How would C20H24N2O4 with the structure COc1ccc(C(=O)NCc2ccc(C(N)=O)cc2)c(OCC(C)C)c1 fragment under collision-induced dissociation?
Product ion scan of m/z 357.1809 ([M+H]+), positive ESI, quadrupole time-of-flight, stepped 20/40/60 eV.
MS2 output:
strong (>30%): 106.0660 [C7H8N+] 151.0400 [C8H7O3+] 301.1191 [C16H17N2O4+] 134.0610 [C8H8NO+]
medium (5-30%): 357.1818 [C20H25N2O4+] 284.0918 [C16H14NO4+] 207.1021 [C12H15O3+] 95.0500 [C6H7O+]
Collision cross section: 196.3
